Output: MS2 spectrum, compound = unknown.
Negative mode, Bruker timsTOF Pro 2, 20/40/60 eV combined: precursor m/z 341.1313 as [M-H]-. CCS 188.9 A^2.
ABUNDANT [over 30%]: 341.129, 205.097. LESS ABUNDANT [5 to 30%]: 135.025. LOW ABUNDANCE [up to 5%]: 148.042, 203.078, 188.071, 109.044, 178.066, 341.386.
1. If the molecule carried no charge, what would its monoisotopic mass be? 342.1380
2. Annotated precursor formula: C19H18FN2O3-
3. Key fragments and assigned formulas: 205.097 C11H13N2O2-; 135.025 C8H4FO-
4. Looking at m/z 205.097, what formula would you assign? C11H13N2O2-
5. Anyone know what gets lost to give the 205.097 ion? C8H5FO
6. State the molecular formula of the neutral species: C19H19FN2O3
7. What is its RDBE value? 11
8. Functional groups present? amide, phenol, benzene ring, piperazine, aryl fluoride
9. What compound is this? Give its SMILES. O=C(Cc1cccc(F)c1)N1CCN(C(=O)c2cccc(O)c2)CC1
